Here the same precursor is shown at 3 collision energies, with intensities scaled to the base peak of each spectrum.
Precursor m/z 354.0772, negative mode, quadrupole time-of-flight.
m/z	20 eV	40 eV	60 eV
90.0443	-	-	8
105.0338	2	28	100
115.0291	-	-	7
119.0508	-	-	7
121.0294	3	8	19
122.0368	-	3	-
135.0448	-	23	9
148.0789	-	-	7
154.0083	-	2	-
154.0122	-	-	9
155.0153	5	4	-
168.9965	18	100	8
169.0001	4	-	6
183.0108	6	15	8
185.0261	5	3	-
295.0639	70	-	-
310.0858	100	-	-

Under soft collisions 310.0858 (C13H16N3O4S-) leads; under hard collisions 105.0338 (C7H5O-) leads.
1. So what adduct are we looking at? [M-H]-
2. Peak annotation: 310.0858 C13H16N3O4S-; 183.0108 C8H7O3S-; 168.9965 C7H5O3S-; 135.0448 C8H7O2-; 121.0294 C7H5O2-; 105.0338 C7H5O-
3. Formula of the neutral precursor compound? C14H17N3O6S
4. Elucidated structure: COc1ccc(S(=O)(=O)Nc2cn(C)nc2OC)cc1CC(=O)O
